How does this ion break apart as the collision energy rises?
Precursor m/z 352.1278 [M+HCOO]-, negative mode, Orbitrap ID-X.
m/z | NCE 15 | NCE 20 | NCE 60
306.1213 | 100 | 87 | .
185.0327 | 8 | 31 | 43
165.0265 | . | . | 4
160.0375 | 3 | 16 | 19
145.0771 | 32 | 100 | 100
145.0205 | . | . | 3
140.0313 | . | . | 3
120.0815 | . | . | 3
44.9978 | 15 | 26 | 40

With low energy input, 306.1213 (C16H15F3N3-) is the prominent product ion; with high energy input, 145.0771 (C9H9N2-) is.
Best-fit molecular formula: C16H16F3N3
SMILES: Cc1cc(C)cc(NC(N)=Nc2ccccc2C(F)(F)F)c1
Identified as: 1A-116
